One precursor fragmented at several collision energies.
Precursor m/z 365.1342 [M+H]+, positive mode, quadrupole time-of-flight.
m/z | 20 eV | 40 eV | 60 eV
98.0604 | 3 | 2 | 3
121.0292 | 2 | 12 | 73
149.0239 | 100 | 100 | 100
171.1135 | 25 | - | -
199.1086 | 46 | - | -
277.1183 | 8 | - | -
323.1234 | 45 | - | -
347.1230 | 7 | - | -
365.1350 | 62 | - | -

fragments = 323.1234 C15H19N2O6+, 199.1086 C9H15N2O3+, 171.1135 C8H15N2O2+, 149.0239 C8H5O3+, 121.0292 C7H5O2+
formula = C17H20N2O7
smiles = CC(=O)N(CC(=O)O)CC1CN(C(=O)c2ccc3c(c2)OCO3)CCO1
